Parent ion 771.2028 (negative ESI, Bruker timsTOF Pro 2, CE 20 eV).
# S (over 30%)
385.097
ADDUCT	[2M-H]-
NEUTRAL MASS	386.1049
FORMULA	C18H18N4O4S
